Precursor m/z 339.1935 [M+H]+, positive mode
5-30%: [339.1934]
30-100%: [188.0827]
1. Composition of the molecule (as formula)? C18H22N6O
2. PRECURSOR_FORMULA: C18H23N6O+
3. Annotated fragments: 188.0827 C10H10N3O+
4. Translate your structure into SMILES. N1(C(=O)c2ccc3[nH]c(N(C)C)nc3c2)CCCCC1c1cc[nH]n1
5. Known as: N,N-dimethyl-5-[2-(1H-pyrazol-3-yl)piperidine-1-carbonyl]-1H-1,3-benzodiazol-2-amine
6. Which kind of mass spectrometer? Bruker timsTOF Pro 2
7. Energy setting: 20 eV
8. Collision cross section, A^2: 191.1
